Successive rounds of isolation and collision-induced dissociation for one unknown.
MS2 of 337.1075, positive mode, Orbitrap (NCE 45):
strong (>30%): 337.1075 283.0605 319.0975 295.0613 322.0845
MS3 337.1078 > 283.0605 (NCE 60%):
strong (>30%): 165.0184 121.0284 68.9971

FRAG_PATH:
C20H17O5+ -(C4H6)-> C16H11O5+
Adduct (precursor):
[M+H]+
Formula:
C20H16O5
Compound:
Carpachromene
Enter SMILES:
CC1(C)C=Cc2c(cc3oc(-c4ccc(O)cc4)cc(=O)c3c2O)O1
